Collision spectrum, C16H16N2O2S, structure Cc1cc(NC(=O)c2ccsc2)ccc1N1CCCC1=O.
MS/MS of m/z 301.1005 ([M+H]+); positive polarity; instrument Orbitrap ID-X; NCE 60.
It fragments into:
69.0331 [4](C4H5O+)  80.0490 [6]  108.0440 [6]  110.9895 [100](C5H3OS+)  121.0756 [3](C7H9N2+)  132.0441 [8](C8H6NO+)  189.1021 [10](C11H13N2O+)
